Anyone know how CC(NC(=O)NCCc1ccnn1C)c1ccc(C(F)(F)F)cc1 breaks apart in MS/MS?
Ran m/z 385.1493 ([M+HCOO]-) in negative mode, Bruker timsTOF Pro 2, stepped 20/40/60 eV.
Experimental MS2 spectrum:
145.0264=9 [C7H4F3-] 231.0760=100 [C10H10F3N2O-] 339.1455=100 [C16H18F3N4O-] 385.1497=9
Ion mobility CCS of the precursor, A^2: 192.5
